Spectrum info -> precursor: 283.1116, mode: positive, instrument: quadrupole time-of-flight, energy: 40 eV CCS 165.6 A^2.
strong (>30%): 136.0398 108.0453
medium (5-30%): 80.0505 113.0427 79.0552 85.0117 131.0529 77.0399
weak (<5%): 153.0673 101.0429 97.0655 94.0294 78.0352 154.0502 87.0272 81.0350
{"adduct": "[M+H]+", "formula": "C13H18N2O3S", "smiles": "O=C(NC1(CO)CCSCC1)c1ncoc1C1CC1", "name": "5-cyclopropyl-N-[4-(hydroxymethyl)thian-4-yl]-1,3-oxazole-4-carboxamide"}
